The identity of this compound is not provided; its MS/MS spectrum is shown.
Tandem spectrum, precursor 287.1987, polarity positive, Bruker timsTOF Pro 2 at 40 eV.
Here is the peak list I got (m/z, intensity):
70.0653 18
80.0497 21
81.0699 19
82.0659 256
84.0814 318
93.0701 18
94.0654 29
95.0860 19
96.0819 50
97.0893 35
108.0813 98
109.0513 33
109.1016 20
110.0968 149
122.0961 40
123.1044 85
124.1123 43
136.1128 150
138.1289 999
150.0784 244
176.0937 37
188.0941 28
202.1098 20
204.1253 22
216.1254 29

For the [M+H]+ case the neutral comes to 287.1987 - 1.0073 = 286.1914 Da.
Mass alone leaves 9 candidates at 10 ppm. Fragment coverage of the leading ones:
C12H23FN6O -1.1 ppm, 47%
C15H22N6 +2.9 ppm, 61%
C14H27ClN4 -3.5 ppm, 46%
C12H26N6S -8.9 ppm, 47%
Most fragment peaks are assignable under C15H22N6, so it is kept (+2.9 ppm, RDBE 8).
Product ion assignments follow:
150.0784 C6H8N5+, loss of C9H15N
138.1289 C9H16N+, loss of C6H7N5
136.1128 C9H14N+, loss of C6H9N5
123.1044 C8H13N+, loss of C7H10N5
110.0968 C7H12N+, loss of C8H11N5
108.0813 C7H10N+, loss of C8H13N5
96.0819 C6H10N+, loss of C9H13N5
84.0814 C5H10N+, loss of C10H13N5; tetrahydropyridinium (piperidine type)
82.0659 C5H8N+, loss of C10H15N5
Final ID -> C=C(C)CN1CCC(Nc2cc(C)nc3ncnn23)CC1 | C15H22N6
